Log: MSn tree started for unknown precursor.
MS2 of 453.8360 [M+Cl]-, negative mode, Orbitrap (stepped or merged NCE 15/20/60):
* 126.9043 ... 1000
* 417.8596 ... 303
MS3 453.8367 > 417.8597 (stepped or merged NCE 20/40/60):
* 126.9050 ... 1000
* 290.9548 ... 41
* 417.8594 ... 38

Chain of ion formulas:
C12H7ClI2N- -(ClH)-> C12H6I2N-
Question: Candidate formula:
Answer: C12H7I2N
Question: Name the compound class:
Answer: Organoheterocyclic compounds > Indoles and derivatives
Question: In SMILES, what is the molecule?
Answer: Ic1ccc2[nH]c3ccc(I)cc3c2c1
Question: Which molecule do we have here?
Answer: 3,6-Diiodo-9H-carbazole
